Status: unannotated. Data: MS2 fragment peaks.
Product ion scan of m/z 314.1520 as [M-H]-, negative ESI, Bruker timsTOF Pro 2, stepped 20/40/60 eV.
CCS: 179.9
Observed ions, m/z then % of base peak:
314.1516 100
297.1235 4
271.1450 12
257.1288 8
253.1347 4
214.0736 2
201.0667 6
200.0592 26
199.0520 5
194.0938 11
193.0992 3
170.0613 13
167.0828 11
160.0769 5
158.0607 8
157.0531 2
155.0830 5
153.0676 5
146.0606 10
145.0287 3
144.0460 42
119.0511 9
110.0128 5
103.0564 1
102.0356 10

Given [M-H]-, one obtains M = 314.1520 + 1.0073 = 315.1593 Da.
33 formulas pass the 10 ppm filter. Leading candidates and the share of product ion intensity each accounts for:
C10H21N9OS +0.9 ppm, 76%
C8H23FN7O3P +2.8 ppm, 78%
C17H21N3O3 +3.1 ppm, 100%
C11H22N7O2P +6.4 ppm, 88%
C10H18FN9O2 +8.0 ppm, 99%
Fragment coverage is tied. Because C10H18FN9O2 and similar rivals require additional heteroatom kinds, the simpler C17H21N3O3 is chosen (+3.1 ppm; RDBE 9).
Reading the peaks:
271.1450 C16H19N2O2-, loss of isocyanic acid (CHNO)
200.0592 C11H8N2O2-, loss of C6H12NO
194.0938 C9H12N3O2-, loss of C8H8O
170.0613 C11H8NO-, loss of C6H12N2O2
144.0460 C9H6NO-, loss of C8H14N2O2
Fragment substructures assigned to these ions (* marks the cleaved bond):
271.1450 *C(NC(=O)Cc1cc(-c2ccccc2)on1)C(C)CC
200.0592 *NC(=O)Cc1cc(-c2ccccc2)on1
144.0460 *c1cc(-c2ccccc2)on1
On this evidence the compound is 3-methyl-2-[2-(5-phenyl-1,2-oxazol-3-yl)acetamido]pentanamide (C17H21N3O3), SMILES CCC(C)C(NC(=O)Cc1cc(-c2ccccc2)on1)C(N)=O.
